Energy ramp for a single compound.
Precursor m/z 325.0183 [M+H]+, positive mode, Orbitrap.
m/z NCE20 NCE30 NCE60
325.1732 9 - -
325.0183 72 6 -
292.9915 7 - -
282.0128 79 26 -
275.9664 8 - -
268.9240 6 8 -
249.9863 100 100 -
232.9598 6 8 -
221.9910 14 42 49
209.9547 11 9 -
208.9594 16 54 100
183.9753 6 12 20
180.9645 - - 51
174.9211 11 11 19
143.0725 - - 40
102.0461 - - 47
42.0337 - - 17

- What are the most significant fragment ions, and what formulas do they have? 282.0128 C12H13BrNO2+; 249.9863 C11H9BrNO+; 221.9910 C10H9BrN+; 209.9547 C8H5BrNO+; 183.9753 C7H7BrN+
- What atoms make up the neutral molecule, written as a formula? C13H13BrN2O3
- To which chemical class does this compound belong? Diazines / Pyrimidines and pyrimidine derivatives
- Enter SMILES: COC(=O)C1=C(C)NC(=O)NC1c1ccc(Br)cc1
